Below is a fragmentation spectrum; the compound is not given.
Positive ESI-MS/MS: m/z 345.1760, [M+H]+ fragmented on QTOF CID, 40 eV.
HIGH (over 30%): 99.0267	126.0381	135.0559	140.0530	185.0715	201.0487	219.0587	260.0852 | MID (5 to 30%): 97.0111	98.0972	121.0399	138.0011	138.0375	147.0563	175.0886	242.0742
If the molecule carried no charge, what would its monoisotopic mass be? 344.1671
Calculated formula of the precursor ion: C18H25N4OS+
Product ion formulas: 260.0852 C13H14N3OS+, 201.0487 C11H9N2S+, 140.0530 C7H10NS+
Formula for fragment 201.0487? C11H9N2S+
Which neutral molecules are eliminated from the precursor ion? C5H11N (piperidine) to 260.0852
Elemental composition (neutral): C18H24N4OS
Rings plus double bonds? 9
Structural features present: amide, aniline nitrogen, pyridine, piperidine, thiazole
Tentative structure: C(CNc1ncccc1C(=O)N1CCCCC1)c1sc(C)nc1C
